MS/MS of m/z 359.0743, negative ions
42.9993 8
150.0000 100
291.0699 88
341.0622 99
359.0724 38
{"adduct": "[M-H]-", "formula": "C14H19BCl2N2O4", "fragments": "341.0622 C14H16BCl2N2O3-, 291.0699 C13H13BClN2O3-, 42.9993 BO2-", "smiles": "CC(C)CC(NC(=O)CNC(=O)c1cc(Cl)ccc1Cl)B(O)O", "name": "Ixazomib", "instrument": "Orbitrap ID-X", "collision_energy": "merged NCE 15/20/60"}
